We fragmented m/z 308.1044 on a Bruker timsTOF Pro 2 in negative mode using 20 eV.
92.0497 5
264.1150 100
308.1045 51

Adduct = [M-H]-
Neutral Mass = 309.1113
Formula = C17H15N3O3
Smiles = Cc1cccc(C(=O)Nc2ccc3c(ccn3CC(=O)O)c2)n1
